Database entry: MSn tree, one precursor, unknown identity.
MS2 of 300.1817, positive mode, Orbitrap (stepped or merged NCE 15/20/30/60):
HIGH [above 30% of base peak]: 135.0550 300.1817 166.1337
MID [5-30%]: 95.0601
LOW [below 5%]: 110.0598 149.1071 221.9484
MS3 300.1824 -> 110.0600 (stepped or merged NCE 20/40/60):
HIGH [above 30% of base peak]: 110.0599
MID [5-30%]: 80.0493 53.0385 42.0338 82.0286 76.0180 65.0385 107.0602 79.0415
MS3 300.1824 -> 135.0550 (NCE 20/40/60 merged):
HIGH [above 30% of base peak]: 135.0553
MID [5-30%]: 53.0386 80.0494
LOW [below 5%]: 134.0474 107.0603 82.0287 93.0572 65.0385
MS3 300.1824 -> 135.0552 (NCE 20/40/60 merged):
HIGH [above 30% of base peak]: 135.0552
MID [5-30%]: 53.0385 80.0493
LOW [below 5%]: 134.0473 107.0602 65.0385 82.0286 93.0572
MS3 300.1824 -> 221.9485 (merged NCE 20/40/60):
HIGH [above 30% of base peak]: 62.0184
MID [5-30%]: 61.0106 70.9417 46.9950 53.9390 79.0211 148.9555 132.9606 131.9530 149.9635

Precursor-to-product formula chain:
C16H22N5O+ -(C10H14N4)-> C6H8NO+
C16H22N5O+ -(C9H15N3)-> C7H7N2O+
C16H22N5O+ -(C9H15N3)-> C7H7N2O+
{"adduct": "[M+H]+", "formula": "C16H21N5O", "smiles": "Cc1cc(NC(=O)N2CCC(Cc3cnn(C)c3)C2)ccn1"}
